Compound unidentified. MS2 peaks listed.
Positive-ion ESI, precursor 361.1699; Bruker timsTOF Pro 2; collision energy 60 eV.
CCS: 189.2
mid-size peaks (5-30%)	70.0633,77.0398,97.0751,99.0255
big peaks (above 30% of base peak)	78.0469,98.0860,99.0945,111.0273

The [M+H]+ assignment implies a neutral mass of 361.1699 - 1.0073 = 360.1626 Da.
Elemental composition C18H24N4O2S (+1.7 ppm, RDBE 9), picked from 74 formulas within 10 ppm.
Observed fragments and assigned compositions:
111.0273 C6H7S+, loss of C12H18N4O2
99.0255 C5H7S+, loss of C13H18N4O2
97.0751 C5H9N2+, loss of C13H16N2O2S
70.0633 C4H8N+, loss of C14H17N3O2S
Parts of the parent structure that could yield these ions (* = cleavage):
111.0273 *Cc1ccc(C)s1
99.0255 *c1ccc(C)s1
97.0751 *C1CN(*)CCN1C
Match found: C18H24N4O2S / C1CC1c1noc(C2CN(C(=O)CCc3ccc(C)s3)CCN2C)n1
